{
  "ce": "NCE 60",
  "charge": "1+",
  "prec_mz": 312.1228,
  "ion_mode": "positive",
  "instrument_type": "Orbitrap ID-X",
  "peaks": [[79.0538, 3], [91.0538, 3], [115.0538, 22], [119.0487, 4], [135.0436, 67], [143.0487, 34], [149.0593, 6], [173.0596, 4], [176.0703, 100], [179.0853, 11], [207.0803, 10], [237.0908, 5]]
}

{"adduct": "[M+H]+", "neutral_mass": "311.1158", "candidate_formulas": "C8H15F2N7O4 (+0.5 ppm), C18H17NO4 (-0.8 ppm), C6H17F4N7OS (+1.2 ppm), C11H14F5N5 (-4.5 ppm); 24 CHNOPSFCl formulas within 5 ppm", "formula": "C18H17NO4", "fragments": "179.0853 C14H11+, 176.0703 C10H10NO2+, 143.0487 C10H7O+, 135.0436 C8H7O2+, 115.0538 C9H7+", "rdbe": "11", "smiles": "c1cc2c(cc1CC1NCCc3cc4c(cc31)OCO4)OCO2"}
